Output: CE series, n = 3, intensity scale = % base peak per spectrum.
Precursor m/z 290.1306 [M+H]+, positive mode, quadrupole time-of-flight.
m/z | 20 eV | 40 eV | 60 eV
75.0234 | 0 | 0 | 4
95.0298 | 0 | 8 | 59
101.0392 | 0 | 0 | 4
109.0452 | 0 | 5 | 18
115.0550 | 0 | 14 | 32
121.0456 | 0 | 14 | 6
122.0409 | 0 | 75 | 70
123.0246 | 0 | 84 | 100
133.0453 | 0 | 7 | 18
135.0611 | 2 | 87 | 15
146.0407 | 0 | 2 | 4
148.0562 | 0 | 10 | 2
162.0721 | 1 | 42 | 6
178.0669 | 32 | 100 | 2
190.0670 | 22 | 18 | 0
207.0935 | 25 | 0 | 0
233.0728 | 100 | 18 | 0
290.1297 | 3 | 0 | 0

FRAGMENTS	233.0728 C12H10FN2O2+; 207.0935 C11H12FN2O+; 190.0670 C11H9FNO+; 178.0669 C10H9FNO+; 162.0721 C10H9FN+; 148.0562 C9H7FN+; 109.0452 C7H6F+; 95.0298 C6H4F+
FORMULA	C15H16FN3O2
SMILES	C=CCNC(=O)NCCc1coc(-c2ccc(F)cc2)n1
